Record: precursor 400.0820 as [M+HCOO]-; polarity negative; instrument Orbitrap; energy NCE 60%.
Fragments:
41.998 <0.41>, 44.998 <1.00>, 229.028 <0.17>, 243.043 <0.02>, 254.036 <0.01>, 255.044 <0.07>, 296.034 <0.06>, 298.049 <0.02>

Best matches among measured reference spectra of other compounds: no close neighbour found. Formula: C17H14ClN5O2. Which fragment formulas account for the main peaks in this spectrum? 296.034 C14H7ClN5O-, 41.998 CNO-. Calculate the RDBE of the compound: 13. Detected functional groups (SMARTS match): alcohol, benzene ring, pyridine, pyrimidine, aryl chloride. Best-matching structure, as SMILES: O=c1c2cnc3nc(-c4ccc(Cl)cc4)nn3c2ccn1CCCO.
